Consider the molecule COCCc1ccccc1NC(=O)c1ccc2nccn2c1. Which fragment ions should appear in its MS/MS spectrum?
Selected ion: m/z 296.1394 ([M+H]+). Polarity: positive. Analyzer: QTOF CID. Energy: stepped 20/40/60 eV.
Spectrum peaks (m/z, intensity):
296.1401	100	C17H18N3O2+
222.1032	30	C14H12N3+
118.0528	27	C7H6N2+
117.0450	17	C7H5N2+
145.0400	13	C8H5N2O+
208.0874	7	C13H10N3+
264.1133	7	C16H14N3O+
78.0340	6
